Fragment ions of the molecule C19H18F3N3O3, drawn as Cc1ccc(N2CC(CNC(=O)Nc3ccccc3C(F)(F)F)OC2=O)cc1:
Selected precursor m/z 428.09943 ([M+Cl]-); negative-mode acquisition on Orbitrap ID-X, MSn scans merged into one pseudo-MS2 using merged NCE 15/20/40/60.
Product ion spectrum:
> 41.99829, Intensität 0.29 (CNO-)
> 52.01911, Intensität 0.06 (C3H2N-)
> 74.00350, Intensität 0.02
> 100.01923, Intensität 0.05 (C7H2N-)
> 106.06594, Intensität 0.13 (C7H8N-)
> 120.02548, Intensität 0.04 (C7H3FN-)
> 132.04541, Intensität 0.03 (C8H6NO-)
> 140.03148, Intensität 0.03 (C7H4F2N-)
> 157.07693, Intensität 0.02 (C10H9N2-)
> 160.03760, Intensität 1.00 (C7H5F3N-)
> 185.03227, Intensität 0.21
> 187.08724, Intensität 0.28 (C11H11N2O-)
> 348.13238, Intensität 0.64 (C18H17F3N3O-)
> 392.06427, Intensität 0.02
> 392.12289, Intensität 0.53 (C19H17F3N3O3-)
> 428.09998, Intensität 0.04
